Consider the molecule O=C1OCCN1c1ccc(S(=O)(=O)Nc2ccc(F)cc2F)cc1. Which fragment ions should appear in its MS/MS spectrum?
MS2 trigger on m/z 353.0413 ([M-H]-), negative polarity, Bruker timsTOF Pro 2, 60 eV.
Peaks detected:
mz,intensity,formula
87.0107,27,
88.0186,13,C6H2N-
107.0169,57,
108.0246,17,C6H3FN-
123.0120,9,
127.0234,9,
128.0317,100,C6H4F2N-
222.0599,7,
